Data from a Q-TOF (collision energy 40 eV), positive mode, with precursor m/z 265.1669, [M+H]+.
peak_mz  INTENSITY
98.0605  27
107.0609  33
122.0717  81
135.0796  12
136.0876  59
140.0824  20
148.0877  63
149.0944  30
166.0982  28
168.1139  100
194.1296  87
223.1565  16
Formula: C13H20N4O2
Groups: lactam, pyrimidine
Smiles: CCOCc1nc(C)cc(N2CCNC(=O)CC2)n1
Name: 1-[2-(ethoxymethyl)-6-methylpyrimidin-4-yl]-1,4-diazepan-5-one
